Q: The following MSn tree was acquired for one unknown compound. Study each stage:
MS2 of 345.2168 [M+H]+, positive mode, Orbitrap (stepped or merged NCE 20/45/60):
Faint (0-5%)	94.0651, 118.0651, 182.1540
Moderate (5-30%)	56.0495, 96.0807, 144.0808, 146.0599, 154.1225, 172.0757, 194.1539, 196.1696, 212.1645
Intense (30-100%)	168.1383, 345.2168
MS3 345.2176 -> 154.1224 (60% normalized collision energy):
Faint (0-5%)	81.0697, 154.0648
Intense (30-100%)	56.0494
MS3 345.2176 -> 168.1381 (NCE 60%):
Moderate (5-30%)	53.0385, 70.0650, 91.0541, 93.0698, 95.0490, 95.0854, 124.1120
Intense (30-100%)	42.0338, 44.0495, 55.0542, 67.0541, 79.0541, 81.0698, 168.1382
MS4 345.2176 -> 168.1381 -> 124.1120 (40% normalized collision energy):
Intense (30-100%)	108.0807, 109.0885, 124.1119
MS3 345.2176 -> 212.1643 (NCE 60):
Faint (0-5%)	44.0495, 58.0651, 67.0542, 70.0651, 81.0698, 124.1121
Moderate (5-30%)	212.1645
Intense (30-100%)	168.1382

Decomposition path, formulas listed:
C20H29N2O3+ -(C11H13NO2)-> C9H16NO+
C20H29N2O3+ -(C10H11NO2)-> C10H18NO+ -(C2H4O)-> C8H14N+
C20H29N2O3+ -(C8H7NO)-> C12H22NO2+
formula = C20H28N2O3
smiles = C(Oc1ccc2cc[nH]c2c1)C(O)CN1CCC2(CCOCC2)CC1
